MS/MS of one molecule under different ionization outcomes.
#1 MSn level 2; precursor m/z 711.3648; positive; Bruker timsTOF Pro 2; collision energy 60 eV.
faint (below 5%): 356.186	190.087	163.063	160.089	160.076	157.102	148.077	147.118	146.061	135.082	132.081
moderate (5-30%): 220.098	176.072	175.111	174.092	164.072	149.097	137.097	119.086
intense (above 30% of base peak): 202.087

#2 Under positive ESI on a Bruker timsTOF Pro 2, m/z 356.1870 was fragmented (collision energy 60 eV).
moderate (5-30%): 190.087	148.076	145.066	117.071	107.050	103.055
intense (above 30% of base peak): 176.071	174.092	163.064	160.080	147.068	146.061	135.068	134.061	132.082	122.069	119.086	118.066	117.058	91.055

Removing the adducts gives 355.1788 from 711.3648 as [2M+H]+; 355.1797 from 356.1870 as [M+H]+.
1. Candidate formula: C21H25NO4
2. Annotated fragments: from the [2M+H]+ precursor, 202.087 C12H12NO2+; 175.111 C12H15O+; 174.092 C11H12NO+; 149.097 C10H13O+; 137.097 C9H13O+
3. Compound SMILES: Cc1ccc(C)c(OCC(O)COc2ccc3c(c2)NC(=O)CC3)c1C
